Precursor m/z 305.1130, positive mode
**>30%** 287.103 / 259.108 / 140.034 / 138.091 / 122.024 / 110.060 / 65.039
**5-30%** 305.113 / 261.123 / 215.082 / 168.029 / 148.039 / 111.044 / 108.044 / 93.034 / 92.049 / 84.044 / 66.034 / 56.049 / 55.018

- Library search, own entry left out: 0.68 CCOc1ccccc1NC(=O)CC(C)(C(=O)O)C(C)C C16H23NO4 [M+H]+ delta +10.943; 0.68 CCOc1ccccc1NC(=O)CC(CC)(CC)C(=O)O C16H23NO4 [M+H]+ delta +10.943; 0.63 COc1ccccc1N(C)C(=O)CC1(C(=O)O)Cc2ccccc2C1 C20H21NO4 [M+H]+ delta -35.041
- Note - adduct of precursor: [M+H]+
- Top-ranked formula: C15H16N2O5
- Annotate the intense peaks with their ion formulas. 287.103 C15H15N2O4+, 259.108 C14H15N2O3+, 140.034 C6H6NO3+, 138.091 C8H12NO+, 65.039 C5H5+
- What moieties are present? carboxylic acid, amide, benzene ring
- Putative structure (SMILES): C(=O)(CCc1ocnc1C(=O)O)Nc1ccc(OCC)cc1
- Instrument: Orbitrap ID-X, MSn scans merged into one pseudo-MS2
- Which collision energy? merged NCE 15/20/30/40/60
